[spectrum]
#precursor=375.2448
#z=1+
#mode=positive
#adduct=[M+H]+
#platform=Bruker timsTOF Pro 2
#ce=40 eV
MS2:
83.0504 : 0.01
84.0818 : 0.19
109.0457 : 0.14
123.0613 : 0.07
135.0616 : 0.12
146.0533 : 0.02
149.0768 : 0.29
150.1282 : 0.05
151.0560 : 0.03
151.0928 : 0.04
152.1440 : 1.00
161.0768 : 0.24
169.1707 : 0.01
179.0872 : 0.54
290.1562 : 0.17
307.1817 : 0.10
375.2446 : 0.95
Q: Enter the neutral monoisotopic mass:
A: 374.2370
Q: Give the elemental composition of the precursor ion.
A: C22H32FN2O2+
Q: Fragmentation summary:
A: 179.0872 C11H12FO+, 161.0768 C11H10F+, 152.1440 C10H18N+, 149.0768 C10H10F+, 84.0818 C5H10N+
Q: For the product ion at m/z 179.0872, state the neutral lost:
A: C11H20N2O
Q: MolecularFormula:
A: C22H31FN2O2
Q: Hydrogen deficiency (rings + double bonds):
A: 8
Q: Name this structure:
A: N-(1-cyclopentylpiperidin-4-yl)-4-(3-fluorophenyl)oxane-4-carboxamide
Q: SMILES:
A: O=C(NC1CCN(C2CCCC2)CC1)C1(c2cccc(F)c2)CCOCC1
